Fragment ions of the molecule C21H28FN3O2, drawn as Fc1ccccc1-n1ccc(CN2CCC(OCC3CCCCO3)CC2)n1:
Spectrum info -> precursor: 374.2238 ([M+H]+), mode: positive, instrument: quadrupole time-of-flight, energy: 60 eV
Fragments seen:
175.0677|100, 135.0490|28, 148.0568|19, 128.0505|10, 122.0410|9, 134.0413|8, 95.0298|4, 155.0616|4, 174.0596|3, 101.0393|2
CCS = 196.8
